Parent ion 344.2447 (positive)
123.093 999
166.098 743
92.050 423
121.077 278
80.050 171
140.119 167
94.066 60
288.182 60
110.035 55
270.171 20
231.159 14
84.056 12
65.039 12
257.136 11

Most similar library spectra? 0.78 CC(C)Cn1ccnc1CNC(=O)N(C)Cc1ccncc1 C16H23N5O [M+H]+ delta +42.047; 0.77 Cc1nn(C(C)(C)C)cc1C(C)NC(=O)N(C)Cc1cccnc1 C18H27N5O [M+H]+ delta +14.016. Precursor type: [M+H]+. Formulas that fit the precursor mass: C19H29N5O (+0.6 ppm), C17H34N3O2P (-4.2 ppm), C14H29F4N5 (+4.4 ppm), C18H34ClN3O (-4.7 ppm), C19H34FNOS (+8.5 ppm); 12 CHNOPSFCl formulas within 10 ppm. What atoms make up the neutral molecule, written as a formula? C19H29N5O. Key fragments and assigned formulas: 166.098 C8H12N3O+; 123.093 C7H11N2+; 92.050 C6H6N+. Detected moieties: urea, pyridine, pyrazole. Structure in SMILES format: CN(Cc1ccncc1)C(=O)Nc1cc(C(C)(C)C)nn1C(C)(C)C. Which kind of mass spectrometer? Bruker timsTOF Pro 2. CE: 40 eV. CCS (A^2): 187.4.
